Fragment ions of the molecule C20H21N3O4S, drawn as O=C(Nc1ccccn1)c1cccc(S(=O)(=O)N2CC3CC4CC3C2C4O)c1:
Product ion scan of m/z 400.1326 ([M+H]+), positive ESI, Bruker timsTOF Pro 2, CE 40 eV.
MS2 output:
Tall, >30%	121.089, 198.079, 170.061, 197.072, 328.076, 120.082, 252.033, 213.067, 382.123
Medium, 5-30%	310.066, 142.066, 121.029, 364.112, 263.049, 184.991, 306.081
CCS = 190.8
